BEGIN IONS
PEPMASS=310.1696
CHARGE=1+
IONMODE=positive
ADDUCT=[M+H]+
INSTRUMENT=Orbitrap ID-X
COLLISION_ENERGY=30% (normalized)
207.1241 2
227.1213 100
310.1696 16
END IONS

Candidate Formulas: C14H23N5OS (0.0 ppm), C13H25ClFN3O2 (+1.3 ppm), C13H27NO5S (+4.3 ppm), C9H18F3N9 (-4.5 ppm), C16H24ClN3O (+5.0 ppm); 10 CHNOPSFCl formulas within 5 ppm
Formula: C14H23N5OS
Fragments: 227.1213 C11H19N2OS+
Rdbe: 6
Smiles: Cn1ncnc1CN1CCCC(C(=O)N2CCSCC2)C1
